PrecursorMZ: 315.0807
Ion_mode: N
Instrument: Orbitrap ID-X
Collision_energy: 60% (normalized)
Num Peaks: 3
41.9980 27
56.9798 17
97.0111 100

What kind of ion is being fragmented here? [M-H]-
Neutral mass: 316.0882
Which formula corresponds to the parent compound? C16H16N2O3S
For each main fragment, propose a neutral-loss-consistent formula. 97.0111 C5H5S-; 41.9980 CNO-
Assigned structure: Cc1csc(C(=O)NCc2ccc(-c3c(C)noc3C)o2)c1
